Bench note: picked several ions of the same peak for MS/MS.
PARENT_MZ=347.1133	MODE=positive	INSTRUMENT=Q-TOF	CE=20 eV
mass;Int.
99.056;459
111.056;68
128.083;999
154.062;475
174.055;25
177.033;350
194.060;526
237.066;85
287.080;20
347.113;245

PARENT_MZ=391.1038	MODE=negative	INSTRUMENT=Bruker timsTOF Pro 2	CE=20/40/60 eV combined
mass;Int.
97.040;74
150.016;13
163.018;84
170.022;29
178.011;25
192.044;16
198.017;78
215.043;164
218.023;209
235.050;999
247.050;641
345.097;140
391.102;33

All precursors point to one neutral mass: 346.1060 from 347.1133 as [M+H]+, 346.1056 from 391.1038 as [M+HCOO]-.
Formula	C14H14F4N4O2
Fragments	from the [M+HCOO]- precursor, 345.097 C14H13F4N4O2-, 247.050 C10H7F4N2O-, 235.050 C9H7F4N2O-, 218.023 C9H4F4NO-, 163.018 C7H3F4-
Smiles	Cc1noc(CCNC(=O)NCc2ccc(F)cc2C(F)(F)F)n1
Name	1-{[4-fluoro-2-(trifluoromethyl)phenyl]methyl}-3-[2-(3-methyl-1,2,4-oxadiazol-5-yl)ethyl]urea
